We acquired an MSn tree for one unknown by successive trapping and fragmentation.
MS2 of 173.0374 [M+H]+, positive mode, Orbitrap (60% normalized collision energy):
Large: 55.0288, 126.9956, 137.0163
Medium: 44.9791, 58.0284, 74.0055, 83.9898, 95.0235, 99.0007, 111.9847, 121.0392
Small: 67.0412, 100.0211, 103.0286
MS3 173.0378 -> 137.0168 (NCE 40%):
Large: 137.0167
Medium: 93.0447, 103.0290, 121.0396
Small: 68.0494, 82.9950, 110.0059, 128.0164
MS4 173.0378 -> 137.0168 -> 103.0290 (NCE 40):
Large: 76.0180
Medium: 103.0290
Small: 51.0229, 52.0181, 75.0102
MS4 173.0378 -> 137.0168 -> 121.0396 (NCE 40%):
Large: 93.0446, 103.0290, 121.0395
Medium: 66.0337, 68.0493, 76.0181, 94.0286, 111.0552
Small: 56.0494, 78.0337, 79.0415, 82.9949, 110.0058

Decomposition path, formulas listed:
C6H9N2O2S+ -(H4O2)-> C6H5N2S+ -(H2S)-> C6H3N2+
Identify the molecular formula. C6H8N2O2S. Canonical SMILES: CCNc1scnc1C(=O)O.
